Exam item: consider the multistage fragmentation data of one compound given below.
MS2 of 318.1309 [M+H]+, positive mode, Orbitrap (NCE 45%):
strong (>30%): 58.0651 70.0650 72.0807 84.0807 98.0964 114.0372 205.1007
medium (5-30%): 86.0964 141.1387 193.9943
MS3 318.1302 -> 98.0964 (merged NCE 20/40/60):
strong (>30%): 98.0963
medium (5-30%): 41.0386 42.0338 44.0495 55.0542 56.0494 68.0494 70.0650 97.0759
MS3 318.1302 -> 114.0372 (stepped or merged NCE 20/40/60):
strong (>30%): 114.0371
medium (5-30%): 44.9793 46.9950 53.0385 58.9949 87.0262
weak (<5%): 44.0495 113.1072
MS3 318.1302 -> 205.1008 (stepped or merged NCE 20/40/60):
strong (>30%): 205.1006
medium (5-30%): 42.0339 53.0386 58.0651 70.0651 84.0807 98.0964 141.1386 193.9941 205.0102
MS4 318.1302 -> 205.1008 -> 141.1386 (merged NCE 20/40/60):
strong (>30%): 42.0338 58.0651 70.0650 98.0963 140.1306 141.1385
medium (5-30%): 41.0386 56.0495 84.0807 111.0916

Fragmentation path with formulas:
C13H24N3O2S2+ -(C7H12N2O2S2)-> C6H12N+
C13H24N3O2S2+ -(C8H16N2O2S)-> C5H8NS+
C13H24N3O2S2+ -(C5H7NS)-> C8H17N2O2S+ -(O2S)-> C8H17N2+
FORMULA	C13H23N3O2S2
SMILES	CCC1CN(C)CCCN1S(=O)(=O)c1nc(C)c(C)s1
